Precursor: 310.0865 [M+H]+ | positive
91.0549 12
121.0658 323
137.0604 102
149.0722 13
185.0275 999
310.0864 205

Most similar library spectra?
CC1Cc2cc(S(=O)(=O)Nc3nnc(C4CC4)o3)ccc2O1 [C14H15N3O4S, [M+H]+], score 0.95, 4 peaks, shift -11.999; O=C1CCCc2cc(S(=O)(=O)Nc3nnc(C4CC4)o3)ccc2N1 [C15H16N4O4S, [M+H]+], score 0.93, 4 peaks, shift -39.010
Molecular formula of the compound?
C13H15N3O4S
Composition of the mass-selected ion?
C13H16N3O4S+
What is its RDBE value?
8
Substructure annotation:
methoxy; sulfonamide; benzene ring
Proposed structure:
COc1ccc(S(=O)(=O)Nc2nnc(C3CC3)o2)c(C)c1
Compound:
N-(5-cyclopropyl-1,3,4-oxadiazol-2-yl)-4-methoxy-2-methylbenzene-1-sulfonamide
Instrument:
Bruker timsTOF Pro 2
CE:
20 eV
CCS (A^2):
169.6
